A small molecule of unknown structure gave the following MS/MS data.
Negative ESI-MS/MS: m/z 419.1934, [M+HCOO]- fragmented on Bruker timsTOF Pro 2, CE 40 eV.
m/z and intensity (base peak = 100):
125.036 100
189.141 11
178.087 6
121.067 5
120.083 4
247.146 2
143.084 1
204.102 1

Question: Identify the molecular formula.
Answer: C19H26N4O4
Question: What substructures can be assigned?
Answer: amide; urea; benzene ring; piperazine
Question: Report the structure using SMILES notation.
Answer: Cc1cc(C)cc(OCC(=O)N2CCN(C(=O)C3(NC(N)=O)CC3)CC2)c1
